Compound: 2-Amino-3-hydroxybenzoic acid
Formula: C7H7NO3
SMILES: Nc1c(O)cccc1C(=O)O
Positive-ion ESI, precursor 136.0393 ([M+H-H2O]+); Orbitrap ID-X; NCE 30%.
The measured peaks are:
**High** 80.0493 108.0443 136.0393
**Mid** 53.0385
**Low** 54.0338
